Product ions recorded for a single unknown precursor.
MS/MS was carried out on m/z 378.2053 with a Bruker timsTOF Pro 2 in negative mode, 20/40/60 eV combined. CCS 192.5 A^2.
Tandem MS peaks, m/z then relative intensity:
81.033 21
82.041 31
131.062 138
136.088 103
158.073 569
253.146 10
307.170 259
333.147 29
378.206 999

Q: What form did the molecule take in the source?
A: [M-H]-
Q: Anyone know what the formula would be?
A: C20H25N7O
Q: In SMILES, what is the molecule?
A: CCNC(=O)Nc1c[nH]nc1C1CCCN(c2ncnc3ccc(C)cc23)C1
